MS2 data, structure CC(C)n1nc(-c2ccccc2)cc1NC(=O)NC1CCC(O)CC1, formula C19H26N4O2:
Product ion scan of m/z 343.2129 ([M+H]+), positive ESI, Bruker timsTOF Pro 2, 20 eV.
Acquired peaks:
BIG PEAKS [> 30 %]:
228.114	343.213
MID-SIZE PEAKS [5–30 %]:
160.088	186.067	202.135	203.097	301.167
CCS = 196.8
